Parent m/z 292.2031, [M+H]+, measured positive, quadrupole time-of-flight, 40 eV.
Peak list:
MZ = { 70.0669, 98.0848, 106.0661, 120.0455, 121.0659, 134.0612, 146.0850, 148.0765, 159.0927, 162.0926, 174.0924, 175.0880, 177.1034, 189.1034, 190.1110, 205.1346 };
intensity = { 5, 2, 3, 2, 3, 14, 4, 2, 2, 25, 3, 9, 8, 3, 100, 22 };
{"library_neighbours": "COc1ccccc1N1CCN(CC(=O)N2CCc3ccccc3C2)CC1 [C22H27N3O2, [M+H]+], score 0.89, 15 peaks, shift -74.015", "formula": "C16H25N3O2", "fragments": "205.1346 C12H17N2O+, 190.1110 C11H14N2O+, 162.0926 C10H12NO+", "smiles": "C1CN(CCC(=O)NCC)CCN1c1ccccc1OC"}
